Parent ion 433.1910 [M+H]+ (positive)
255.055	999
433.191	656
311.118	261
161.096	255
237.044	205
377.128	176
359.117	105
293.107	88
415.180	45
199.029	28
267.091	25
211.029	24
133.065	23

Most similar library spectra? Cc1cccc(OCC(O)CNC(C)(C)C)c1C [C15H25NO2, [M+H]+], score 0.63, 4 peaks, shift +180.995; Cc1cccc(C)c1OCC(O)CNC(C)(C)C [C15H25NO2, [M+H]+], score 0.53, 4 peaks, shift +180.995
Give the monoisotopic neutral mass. 432.1831
So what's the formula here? C21H28N4O4S
Please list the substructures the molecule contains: alcohol, thioether, benzene ring, imidazole, pyrimidine
Can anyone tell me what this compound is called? 8-butan-2-ylsulfanyl-7-[3-(4-ethylphenoxy)-2-hydroxypropyl]-3-methylpurine-2,6-dione
Predicted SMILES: CCc1ccc(OCC(O)Cn2c(SC(C)CC)nc3c2c(=O)[nH]c(=O)n3C)cc1
MS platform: Orbitrap ID-X
Collision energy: NCE 20%
